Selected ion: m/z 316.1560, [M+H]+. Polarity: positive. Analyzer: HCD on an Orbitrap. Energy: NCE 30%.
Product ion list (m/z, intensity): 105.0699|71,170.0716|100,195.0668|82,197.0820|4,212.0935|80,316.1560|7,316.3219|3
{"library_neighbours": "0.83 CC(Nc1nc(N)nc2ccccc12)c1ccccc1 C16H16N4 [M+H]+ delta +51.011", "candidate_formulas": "C19H17N5 (+1.0 ppm), C9H26N5O3PS (-2.1 ppm), C16H18FN5O (-2.6 ppm), C8H20ClF2N9 (-3.5 ppm), C13H27F2NOS2 (-4.7 ppm); 18 CHNOPSFCl formulas within 5 ppm", "formula": "C19H17N5", "smiles": "CC(N=C(NC#N)Nc1cccc2ncccc12)c1ccccc1"}
